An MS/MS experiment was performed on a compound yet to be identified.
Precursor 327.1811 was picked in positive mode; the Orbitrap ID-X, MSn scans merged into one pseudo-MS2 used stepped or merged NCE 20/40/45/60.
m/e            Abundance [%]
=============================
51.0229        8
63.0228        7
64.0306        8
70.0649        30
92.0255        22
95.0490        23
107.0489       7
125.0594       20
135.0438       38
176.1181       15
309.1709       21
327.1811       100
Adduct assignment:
[M+H]+
Elemental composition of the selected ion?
C18H23N4O2+
What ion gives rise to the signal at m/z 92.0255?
C6H4O+
Which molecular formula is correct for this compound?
C18H22N4O2
Identify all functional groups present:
amide, methoxy, benzene ring, pyrrolidine, pyrimidine
Predicted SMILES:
C(NC(=O)c1cccc(OC)c1)c1nc(C)cc(N2CCCC2)n1
